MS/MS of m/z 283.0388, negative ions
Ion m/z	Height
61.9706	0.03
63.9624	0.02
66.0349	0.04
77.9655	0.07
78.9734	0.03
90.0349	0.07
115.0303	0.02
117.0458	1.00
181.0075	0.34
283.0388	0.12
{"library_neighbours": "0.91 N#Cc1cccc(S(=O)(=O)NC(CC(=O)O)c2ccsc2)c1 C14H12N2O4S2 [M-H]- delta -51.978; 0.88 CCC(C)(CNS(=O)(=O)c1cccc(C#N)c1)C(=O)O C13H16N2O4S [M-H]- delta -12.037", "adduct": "[M-H]-", "candidate_formulas": "C11H12N2O5S (-2.2 ppm), C12H13FN2OS2 (+2.6 ppm), C10H10FN4O3P (-4.9 ppm); 28 CHNOPSFCl formulas within 5 ppm", "formula": "C11H12N2O5S", "groups": "carboxylic acid; alcohol; nitrile; sulfonamide; benzene ring", "smiles": "N#Cc1ccc(S(=O)(=O)NCCC(O)C(=O)O)cc1", "name": "(2S)-4-(4-cyanobenzenesulfonamido)-2-hydroxybutanoic acid", "instrument": "Orbitrap ID-X, MSn scans merged into one pseudo-MS2", "collision_energy": "NCE 20/30/40/60 merged"}
